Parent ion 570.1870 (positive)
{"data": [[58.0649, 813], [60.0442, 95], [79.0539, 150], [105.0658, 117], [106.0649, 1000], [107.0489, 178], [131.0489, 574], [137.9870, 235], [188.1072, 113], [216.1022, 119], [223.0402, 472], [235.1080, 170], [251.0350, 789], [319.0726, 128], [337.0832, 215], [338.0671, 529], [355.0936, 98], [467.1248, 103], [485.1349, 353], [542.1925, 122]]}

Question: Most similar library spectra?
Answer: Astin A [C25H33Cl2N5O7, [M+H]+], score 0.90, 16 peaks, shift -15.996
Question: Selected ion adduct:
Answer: [M+H]+
Question: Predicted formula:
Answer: C25H33Cl2N5O6
Question: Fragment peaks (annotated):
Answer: 542.1925 C24H34Cl2N5O5+, 79.0539 C6H7+
Question: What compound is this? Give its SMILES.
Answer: CCC1NC(=O)C2C(Cl)C(Cl)CN2C(=O)C(CC)NC(=O)CC(c2ccccc2)NC(=O)C(CO)NC1=O
Question: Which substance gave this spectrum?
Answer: actinc
Question: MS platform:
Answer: Orbitrap ID-X
Question: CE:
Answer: stepped or merged NCE 20/30/60
